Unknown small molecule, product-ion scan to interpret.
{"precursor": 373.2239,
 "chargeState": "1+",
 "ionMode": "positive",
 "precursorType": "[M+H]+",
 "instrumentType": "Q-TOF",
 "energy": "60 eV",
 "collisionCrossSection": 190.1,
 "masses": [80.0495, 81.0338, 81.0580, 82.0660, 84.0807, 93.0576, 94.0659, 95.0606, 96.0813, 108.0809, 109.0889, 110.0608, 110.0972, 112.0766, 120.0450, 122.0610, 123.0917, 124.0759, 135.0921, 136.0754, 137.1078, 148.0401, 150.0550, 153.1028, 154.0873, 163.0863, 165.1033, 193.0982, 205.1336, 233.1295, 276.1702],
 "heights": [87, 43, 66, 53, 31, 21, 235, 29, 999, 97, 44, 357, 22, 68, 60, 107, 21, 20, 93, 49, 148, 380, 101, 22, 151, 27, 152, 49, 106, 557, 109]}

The [M+H]+ assignment implies a neutral mass of 373.2239 - 1.0073 = 372.2166 Da.
10 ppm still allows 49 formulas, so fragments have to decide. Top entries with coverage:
C20H28N4O3 +1.3 ppm, 100%
C15H29ClN8O +3.6 ppm, 100%
C14H29N8O2P +4.1 ppm, 100%
Rather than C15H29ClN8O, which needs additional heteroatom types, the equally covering C20H28N4O3 is selected (+1.3 ppm, RDBE 9).
Fragment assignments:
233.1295 C13H17N2O2+, loss of C7H12N2O
148.0401 C8H6NO2+, loss of C12H23N3O
110.0608 C6H8NO+, loss of C14H21N3O2
96.0813 C6H10N+, loss of C14H19N3O3
94.0659 C6H8N+, loss of C14H21N3O3
Fragment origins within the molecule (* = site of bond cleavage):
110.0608 *Cc1nc(C)c(C)o1
96.0813 *CN1CCC(*)CC1
94.0659 *CN1CCC(*)CC1
We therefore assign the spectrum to Cc1nc(CN2CCC(c3ncc(C(=O)N4CCCCC4)o3)CC2)oc1C, a compound of formula C20H28N4O3.
